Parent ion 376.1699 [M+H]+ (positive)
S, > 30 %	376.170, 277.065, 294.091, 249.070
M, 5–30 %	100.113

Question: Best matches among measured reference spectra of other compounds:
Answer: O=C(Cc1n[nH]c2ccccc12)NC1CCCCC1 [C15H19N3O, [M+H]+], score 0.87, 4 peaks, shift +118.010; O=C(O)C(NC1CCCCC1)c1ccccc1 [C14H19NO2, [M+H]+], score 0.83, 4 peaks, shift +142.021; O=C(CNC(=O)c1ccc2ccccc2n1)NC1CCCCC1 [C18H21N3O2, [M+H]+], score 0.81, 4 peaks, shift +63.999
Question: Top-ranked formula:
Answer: C19H25N3O3S
Question: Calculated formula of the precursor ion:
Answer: C19H26N3O3S+
Question: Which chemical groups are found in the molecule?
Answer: amide; nitrile; sulfonamide; benzene ring; piperidine
Question: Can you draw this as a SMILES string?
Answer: C1(C(=O)NC2CCCCC2)CCCN(S(=O)(=O)c2ccccc2C#N)C1
Question: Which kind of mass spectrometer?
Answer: Bruker timsTOF Pro 2
Question: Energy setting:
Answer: 20 eV
Question: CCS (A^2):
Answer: 189.2
